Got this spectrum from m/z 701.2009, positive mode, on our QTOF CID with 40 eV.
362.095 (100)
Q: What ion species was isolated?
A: [2M+Na]+
Q: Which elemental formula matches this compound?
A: C15H18FN3O3S
